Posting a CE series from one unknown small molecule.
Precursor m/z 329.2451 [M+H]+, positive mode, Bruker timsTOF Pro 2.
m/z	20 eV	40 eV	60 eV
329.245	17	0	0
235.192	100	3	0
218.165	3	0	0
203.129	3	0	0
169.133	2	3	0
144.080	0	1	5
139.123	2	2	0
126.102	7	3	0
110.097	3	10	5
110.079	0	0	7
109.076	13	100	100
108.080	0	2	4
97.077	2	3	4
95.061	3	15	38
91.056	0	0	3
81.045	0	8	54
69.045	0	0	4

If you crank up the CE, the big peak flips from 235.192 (C13H23N4+) to 109.076 (C6H9N2+).
{"fragments": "235.192 C13H23N4+; 110.097 C7H12N+; 109.076 C6H9N2+; 95.061 C5H7N2+; 81.045 C4H5N2+", "formula": "C18H28N6", "smiles": "CCn1ccnc1CN(Cc1c[nH]nc1C)C1CC12CCNCC2"}
